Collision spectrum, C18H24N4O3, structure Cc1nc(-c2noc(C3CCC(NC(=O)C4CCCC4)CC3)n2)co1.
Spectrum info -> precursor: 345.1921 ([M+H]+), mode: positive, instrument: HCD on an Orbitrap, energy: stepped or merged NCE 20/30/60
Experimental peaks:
over 30%: 69.0697, 81.0695, 232.1087, 249.1354
5 to 30%: 79.0539, 97.0649, 124.0503, 126.0913, 345.1938
up to 5%: 41.0385, 57.0696
